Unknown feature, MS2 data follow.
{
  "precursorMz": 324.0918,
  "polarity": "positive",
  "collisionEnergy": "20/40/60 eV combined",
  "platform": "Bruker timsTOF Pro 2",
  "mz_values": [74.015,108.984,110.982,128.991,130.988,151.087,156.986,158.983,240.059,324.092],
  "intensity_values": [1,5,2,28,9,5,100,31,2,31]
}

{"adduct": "[M+H]+", "formula": "C15H15ClFN3O2", "smiles": "N1(C(=O)c2ccc(Cl)cc2F)CCCC(c2nc(C)no2)C1"}
